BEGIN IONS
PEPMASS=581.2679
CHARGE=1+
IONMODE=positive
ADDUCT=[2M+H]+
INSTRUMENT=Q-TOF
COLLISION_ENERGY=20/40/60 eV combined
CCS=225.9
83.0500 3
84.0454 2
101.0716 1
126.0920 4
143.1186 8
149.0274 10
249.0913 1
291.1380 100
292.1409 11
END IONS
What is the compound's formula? C12H22N2O4S
From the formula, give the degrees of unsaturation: 3
Present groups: lactam, sulfonamide
Connectivity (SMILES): CC(C)N1CC(NS(=O)(=O)CC2CCOC2)CC1=O
